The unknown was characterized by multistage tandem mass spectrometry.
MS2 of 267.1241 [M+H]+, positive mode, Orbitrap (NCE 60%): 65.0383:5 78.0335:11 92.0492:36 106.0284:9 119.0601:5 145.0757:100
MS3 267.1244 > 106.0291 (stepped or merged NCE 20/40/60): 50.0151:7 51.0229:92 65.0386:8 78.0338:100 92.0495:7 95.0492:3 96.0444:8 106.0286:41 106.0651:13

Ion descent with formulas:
C15H15N4O+ -(C9H11N3)-> C6H4NO+
- Predicted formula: C15H14N4O
- 2D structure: n1c(C(C)NC(=O)c2cccnc2)[nH]c2ccccc12
